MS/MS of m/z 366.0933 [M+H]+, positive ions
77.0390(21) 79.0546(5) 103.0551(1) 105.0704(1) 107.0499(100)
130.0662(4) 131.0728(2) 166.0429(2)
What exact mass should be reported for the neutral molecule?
365.0852
Formula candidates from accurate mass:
C8H16Cl2F3N9 (+0.7 ppm), C18H20ClNO3S (+2.1 ppm), C16H22ClF2NS2 (+2.7 ppm), C15H19Cl2F2N3O (-3.6 ppm), C17H17FNO5P (+8.7 ppm); 122 CHNOPSFCl formulas within 10 ppm
Formula:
C18H20ClNO3S
Determine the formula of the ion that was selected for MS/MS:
C18H21ClNO3S+
Fragment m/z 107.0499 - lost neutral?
C11H14ClNO2S
Suggested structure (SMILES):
CS(=O)(=O)c1ccc(CN2CCOC(c3ccc(Cl)cc3)C2)cc1
Which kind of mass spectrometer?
Bruker timsTOF Pro 2
Collision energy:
60 eV
CCS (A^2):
195.4
